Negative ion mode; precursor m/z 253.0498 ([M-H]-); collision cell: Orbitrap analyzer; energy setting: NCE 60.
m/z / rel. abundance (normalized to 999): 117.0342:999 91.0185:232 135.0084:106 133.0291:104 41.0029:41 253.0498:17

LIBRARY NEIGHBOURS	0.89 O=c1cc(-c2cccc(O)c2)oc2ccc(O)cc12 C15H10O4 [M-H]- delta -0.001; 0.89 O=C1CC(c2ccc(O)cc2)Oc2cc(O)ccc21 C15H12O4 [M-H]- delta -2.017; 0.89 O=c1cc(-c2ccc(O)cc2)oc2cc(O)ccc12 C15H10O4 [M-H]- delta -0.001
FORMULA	C15H10O4
FRAGMENTS	133.0291 C8H5O2-, 117.0342 C8H5O-, 91.0185 C6H3O-
CLASS	Flavonoids / Flavones
NAME	4',5-Dihydroxyflavone
SMILES	O=c1cc(-c2ccc(O)cc2)oc2cccc(O)c12
